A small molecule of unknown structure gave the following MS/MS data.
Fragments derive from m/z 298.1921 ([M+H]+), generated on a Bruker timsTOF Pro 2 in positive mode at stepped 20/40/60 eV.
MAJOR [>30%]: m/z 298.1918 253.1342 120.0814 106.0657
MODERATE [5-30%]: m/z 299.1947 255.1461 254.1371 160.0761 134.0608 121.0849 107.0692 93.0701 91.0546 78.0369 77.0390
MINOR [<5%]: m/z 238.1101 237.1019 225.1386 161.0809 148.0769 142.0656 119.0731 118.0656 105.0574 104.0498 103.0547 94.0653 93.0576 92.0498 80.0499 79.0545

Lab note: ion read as [M+H]+, so M = 298.1921 - 1.0073 = 297.1848 Da.
formula_candidates=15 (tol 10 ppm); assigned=C18H23N3O; error=+2.4 ppm; rdbe=9
Peak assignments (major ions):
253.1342 C16H17N2O+, loss of dimethylamine or ethylamine (C2H7N)
120.0814 C8H10N+, loss of C10H14N2O
106.0657 C7H8N+, loss of C11H16N2O
93.0701 C7H9+, loss of C11H15N3O
77.0390 C6H5+, loss of C12H19N3O; phenyl
Bond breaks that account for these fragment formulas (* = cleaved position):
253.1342 *Cc1ccc(C)c(NC(=O)CCc2ccncc2)c1
120.0814 *Cc1ccc(C)c(N*)c1
106.0657 *CCc1ccncc1
93.0701 *c1ccc(C)c(*)c1
The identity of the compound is Cc1ccc(CN(C)C)cc1NC(=O)CCc1ccncc1, formula C18H23N3O.
